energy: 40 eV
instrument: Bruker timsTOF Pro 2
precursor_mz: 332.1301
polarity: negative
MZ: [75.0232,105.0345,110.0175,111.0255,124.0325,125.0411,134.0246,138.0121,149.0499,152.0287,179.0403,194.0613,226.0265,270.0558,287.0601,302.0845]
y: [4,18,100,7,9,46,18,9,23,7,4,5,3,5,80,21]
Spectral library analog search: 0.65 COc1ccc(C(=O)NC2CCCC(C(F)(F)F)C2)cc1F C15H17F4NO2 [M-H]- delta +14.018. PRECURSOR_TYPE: [M-H]-. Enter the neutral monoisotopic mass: 333.1376. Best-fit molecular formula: C18H20FNO4. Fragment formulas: 302.0845 C16H13FNO4-; 138.0121 C7H3FO2-; 134.0246 C7H4NO2-; 125.0411 C7H6FO-; 124.0325 C7H5FO-; 111.0255 C6H4FO-; 110.0175 C6H3FO-; 105.0345 C7H5O-. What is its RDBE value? 9. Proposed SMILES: COc1ccc(OC)c(C(C)NC(=O)c2ccc(OC)c(F)c2)c1.
